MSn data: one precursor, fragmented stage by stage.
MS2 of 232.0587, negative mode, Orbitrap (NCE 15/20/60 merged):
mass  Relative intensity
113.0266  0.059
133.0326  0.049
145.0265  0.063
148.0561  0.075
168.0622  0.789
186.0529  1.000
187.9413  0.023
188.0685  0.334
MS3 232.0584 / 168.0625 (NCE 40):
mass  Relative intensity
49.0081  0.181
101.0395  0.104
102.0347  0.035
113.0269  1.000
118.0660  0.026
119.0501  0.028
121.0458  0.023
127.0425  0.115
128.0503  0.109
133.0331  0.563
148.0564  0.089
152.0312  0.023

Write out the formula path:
C10H9F3NO2-, minus CHFO2 gives C9H8F2N-
{"adduct": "[M-H]-", "formula": "C10H10F3NO2", "smiles": "CNC(C(=O)O)c1ccc(C(F)(F)F)cc1"}
